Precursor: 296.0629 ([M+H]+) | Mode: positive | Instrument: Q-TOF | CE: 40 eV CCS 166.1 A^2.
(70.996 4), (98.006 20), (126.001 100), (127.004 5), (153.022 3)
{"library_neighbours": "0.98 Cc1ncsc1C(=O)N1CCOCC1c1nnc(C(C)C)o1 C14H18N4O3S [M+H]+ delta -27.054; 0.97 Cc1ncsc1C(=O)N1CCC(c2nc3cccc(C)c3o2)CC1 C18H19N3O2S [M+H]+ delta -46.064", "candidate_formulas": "C6H13F4N5S2 (+2.6 ppm), C13H14ClN3OS (+3.4 ppm), C9H12F2N3O4P (+7.7 ppm), C9H10N7O3P (-9.0 ppm); 52 CHNOPSFCl formulas within 10 ppm", "formula": "C13H14ClN3OS", "smiles": "CCNc1ccc(Cl)cc1NC(=O)c1scnc1C"}
